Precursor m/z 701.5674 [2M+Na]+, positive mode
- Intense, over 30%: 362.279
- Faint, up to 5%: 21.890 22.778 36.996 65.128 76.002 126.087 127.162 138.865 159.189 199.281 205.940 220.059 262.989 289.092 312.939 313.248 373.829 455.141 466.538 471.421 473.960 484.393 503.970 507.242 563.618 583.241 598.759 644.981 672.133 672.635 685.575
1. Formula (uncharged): C19H37N3O2
2. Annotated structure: CC(O)CN(C(=O)NC1CCN(CC2CCCCC2)CC1)C(C)C
3. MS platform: Bruker timsTOF Pro 2
4. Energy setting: stepped 20/40/60 eV
5. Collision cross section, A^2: 281.8
